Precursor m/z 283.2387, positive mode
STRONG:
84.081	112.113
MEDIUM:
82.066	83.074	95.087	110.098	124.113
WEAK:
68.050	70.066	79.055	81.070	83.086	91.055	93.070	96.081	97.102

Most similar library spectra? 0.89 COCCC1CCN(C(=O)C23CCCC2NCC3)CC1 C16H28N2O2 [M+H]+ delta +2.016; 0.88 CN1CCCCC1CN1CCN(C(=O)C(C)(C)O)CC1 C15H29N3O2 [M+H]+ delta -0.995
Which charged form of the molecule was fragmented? [M+H]+
Formula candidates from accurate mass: C16H30N2O2 (+2.5 ppm), C9H27FN8O (+7.9 ppm)
Which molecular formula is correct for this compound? C16H30N2O2
Key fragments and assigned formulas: 124.113 C8H14N+, 112.113 C7H14N+, 84.081 C5H10N+, 83.074 C5H9N+, 82.066 C5H8N+
How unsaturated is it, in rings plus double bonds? 3
Canonical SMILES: CC(N)C1CCCN(C(=O)COC2CCCCC2C)C1
Name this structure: 1-[3-(1-aminoethyl)piperidin-1-yl]-2-[(2-methylcyclohexyl)oxy]ethan-1-one
MS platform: Bruker timsTOF Pro 2
CE: 60 eV
Collision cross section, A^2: 174.3
